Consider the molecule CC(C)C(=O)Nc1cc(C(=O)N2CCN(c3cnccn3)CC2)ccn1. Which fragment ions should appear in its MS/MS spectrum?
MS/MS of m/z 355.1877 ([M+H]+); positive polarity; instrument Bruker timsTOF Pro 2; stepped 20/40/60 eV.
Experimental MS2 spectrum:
- Big peaks (>30%): 355.1885 [C18H23N6O2+]; 285.1463 [C14H17N6O+]; 121.0400 [C6H5N2O+]
- Mid-size peaks (5-30%): 337.1775 [C18H21N6O+]; 191.0818 [C10H11N2O2+]; 163.0914; 93.0450 [C5H5N2+]; 66.0336 [C4H4N+]
- Small peaks (<5%): 268.1205 [C14H14N5O+]; 241.1097 [C13H13N4O+]; 164.0823 [C8H10N3O+]; 122.0715 [C6H8N3+]
